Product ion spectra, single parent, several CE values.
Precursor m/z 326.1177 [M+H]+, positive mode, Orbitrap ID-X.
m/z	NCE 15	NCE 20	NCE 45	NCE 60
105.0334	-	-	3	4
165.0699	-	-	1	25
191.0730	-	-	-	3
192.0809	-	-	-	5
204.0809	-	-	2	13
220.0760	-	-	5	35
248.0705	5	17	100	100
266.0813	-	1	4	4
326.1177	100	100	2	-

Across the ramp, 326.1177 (C22H16NO2+) is the base peak at the low end and 248.0705 (C16H10NO2+) at the high end.
formula	C22H15NO2
smiles	O=C(c1ccccc1)c1c(-c2ccccc2)[nH]c2ccccc2c1=O
